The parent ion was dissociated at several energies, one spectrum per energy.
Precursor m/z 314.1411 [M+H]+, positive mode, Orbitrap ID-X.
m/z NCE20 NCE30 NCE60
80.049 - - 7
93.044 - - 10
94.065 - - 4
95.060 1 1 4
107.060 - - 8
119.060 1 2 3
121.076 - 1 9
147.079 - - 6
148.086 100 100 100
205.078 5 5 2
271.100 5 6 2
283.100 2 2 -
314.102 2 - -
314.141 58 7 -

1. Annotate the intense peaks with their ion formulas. 148.086 C8H10N3+
2. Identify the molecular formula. C16H16FN5O
3. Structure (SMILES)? Cc1ccc(N2CC(N(C)c3nc4ccc(F)cc4o3)C2)nn1
